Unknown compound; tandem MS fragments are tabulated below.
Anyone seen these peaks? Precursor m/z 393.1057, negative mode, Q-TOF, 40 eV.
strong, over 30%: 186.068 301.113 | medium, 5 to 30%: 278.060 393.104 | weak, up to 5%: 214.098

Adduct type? [M-H]-. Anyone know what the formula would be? C17H22N4O3S2. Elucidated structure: Cc1cc(N2CCCS2(=O)=O)ccc1C(=O)Nc1nnc(C(C)(C)C)s1. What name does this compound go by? N-(5-tert-butyl-1,3,4-thiadiazol-2-yl)-4-(1,1-dioxo-1lambda6,2-thiazolidin-2-yl)-2-methylbenzamide.
